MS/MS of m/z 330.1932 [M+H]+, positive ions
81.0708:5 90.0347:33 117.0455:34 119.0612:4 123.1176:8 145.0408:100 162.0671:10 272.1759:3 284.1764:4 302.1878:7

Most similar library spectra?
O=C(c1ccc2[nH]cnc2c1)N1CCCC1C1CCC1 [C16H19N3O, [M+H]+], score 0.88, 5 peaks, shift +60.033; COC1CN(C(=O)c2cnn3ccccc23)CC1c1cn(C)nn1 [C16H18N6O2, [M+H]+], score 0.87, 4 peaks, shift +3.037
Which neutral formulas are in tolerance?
C17H23N5O2 (+2.3 ppm), C14H27ClF3N3 (+4.1 ppm), C10H28N5O5P (+9.5 ppm); 27 CHNOPSFCl formulas within 10 ppm
Which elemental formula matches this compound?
C17H23N5O2
Substructures:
amide, benzene ring
What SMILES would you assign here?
c1c(C(=O)NCCC2CCC(C)(C)CO2)cccc1-n1cnnn1
Compound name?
N-[2-(5,5-dimethyloxan-2-yl)ethyl]-3-(1H-1,2,3,4-tetrazol-1-yl)benzamide
Which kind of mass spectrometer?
Bruker timsTOF Pro 2
Which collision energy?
20/40/60 eV combined
CCS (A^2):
187.9
